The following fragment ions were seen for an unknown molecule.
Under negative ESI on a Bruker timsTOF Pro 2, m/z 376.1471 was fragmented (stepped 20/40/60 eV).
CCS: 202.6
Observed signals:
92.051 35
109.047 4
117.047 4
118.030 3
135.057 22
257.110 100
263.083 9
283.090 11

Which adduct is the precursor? [M-H]-
Deduce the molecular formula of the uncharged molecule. C22H20FN3O2
Output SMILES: N(CCc1ccccc1F)C(=O)c1ccc(NC(=O)Nc2ccccc2)cc1
